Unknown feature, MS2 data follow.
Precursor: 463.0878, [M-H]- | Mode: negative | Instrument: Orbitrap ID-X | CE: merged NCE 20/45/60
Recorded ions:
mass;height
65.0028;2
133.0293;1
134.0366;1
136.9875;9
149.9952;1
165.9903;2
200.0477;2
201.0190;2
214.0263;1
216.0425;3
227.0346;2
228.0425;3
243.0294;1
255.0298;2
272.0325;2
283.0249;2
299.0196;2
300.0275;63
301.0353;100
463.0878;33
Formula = C21H20O12
Smiles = O=c1cc(-c2ccc(O)c(O)c2)oc2cc(OC3OC(CO)C(O)C(O)C3O)c(O)c(O)c12
Name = 6-Hydroxyluteolin 7-glucoside
